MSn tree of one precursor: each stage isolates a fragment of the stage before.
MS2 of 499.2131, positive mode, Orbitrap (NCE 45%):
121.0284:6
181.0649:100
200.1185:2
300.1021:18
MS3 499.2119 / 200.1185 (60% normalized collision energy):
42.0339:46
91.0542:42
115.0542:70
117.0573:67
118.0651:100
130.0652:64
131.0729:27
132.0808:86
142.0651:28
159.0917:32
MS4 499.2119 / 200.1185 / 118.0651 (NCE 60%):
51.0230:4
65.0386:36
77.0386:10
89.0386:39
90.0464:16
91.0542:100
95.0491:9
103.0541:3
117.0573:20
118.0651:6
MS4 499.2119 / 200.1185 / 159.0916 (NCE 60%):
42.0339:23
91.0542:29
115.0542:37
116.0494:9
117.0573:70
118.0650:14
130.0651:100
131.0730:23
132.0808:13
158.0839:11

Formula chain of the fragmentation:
C32H27N4O2+, minus C20H13NO2 gives C12H14N3+, minus C4H6N2 gives C8H8N+
C32H27N4O2+, minus C20H13NO2 gives C12H14N3+, minus C2H3N gives C10H11N2+
Question: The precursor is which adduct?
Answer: [M+H]+
Question: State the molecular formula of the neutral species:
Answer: C32H26N4O2
Question: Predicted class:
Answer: Benzene and substituted derivatives / Anilides
Question: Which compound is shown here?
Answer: Conivaptan
Question: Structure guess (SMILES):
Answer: Cc1nc2c([nH]1)CCN(C(=O)c1ccc(NC(=O)c3ccccc3-c3ccccc3)cc1)c1ccccc1-2
